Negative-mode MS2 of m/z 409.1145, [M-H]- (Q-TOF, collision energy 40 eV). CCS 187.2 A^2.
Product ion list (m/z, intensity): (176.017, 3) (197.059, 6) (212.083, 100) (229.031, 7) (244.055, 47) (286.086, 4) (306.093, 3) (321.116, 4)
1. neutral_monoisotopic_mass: 410.1213
2. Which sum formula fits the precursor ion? C21H18FN4O2S-
3. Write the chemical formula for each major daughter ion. 244.055 C12H10N3OS-; 212.083 C12H10N3O-
4. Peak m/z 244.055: C12H10N3OS-
5. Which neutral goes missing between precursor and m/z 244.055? C9H8FNO
6. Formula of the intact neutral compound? C21H19FN4O2S
7. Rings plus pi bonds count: 14
8. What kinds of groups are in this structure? amide, methoxy, thioether, benzene ring, pyridine, aryl fluoride
9. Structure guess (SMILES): COc1ccc2c(C)cc3nnc(SC(C)C(=O)Nc4ccccc4F)n3c2c1
10. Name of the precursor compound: N-(2-fluorophenyl)-2-({8-methoxy-5-methyl-[1,2,4]triazolo[4,3-a]quinolin-1-yl}sulfanyl)propanamide
